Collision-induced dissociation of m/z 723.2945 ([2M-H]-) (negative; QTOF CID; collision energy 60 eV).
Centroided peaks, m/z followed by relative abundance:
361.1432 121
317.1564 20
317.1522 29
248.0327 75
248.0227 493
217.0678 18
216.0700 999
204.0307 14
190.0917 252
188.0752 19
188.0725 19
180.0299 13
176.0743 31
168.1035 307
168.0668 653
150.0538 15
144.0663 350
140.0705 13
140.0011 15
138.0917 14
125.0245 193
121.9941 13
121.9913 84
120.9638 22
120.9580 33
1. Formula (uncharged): C15H26N2O6S
2. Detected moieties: carboxylic acid, amide, sulfonamide, morpholine
3. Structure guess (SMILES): C(=O)(CS(=O)(=O)NC1CCC(C)CC1)N1CCOC(CC(=O)O)C1
